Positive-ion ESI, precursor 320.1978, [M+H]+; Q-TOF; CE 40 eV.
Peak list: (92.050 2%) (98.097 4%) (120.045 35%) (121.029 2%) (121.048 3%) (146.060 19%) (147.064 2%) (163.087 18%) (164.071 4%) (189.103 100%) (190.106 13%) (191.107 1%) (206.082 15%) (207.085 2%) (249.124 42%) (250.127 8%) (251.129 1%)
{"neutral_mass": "319.1896", "candidate_formulas": "C14H26FN3O4 (-0.7 ppm), C17H25N3O3 (+2.9 ppm), C15H27F2N3S (+3.6 ppm), C11H26N7O2P (+6.2 ppm); 17 CHNOPSFCl formulas within 10 ppm", "formula": "C17H25N3O3", "fragments": "249.124 C13H17N2O3+; 189.103 C11H13N2O+; 163.087 C9H11N2O+; 146.060 C9H8NO+; 120.045 C7H6NO+", "neutral_losses": "C4H9N (pyrrolidine) to 249.124", "rdbe": "7", "groups": "amide, methoxy, tertiary amine, benzene ring, pyrrolidine", "smiles": "N1(CCNC(=O)c2ccc(NC(=O)C(C)OC)cc2)CCCC1", "name": "4-(2-methoxypropanamido)-N-[2-(pyrrolidin-1-yl)ethyl]benzamide"}
